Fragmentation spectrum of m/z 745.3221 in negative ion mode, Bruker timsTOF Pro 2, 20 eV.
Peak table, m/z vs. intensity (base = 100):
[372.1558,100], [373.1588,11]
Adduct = [2M-H]-
Formula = C19H23N3O5
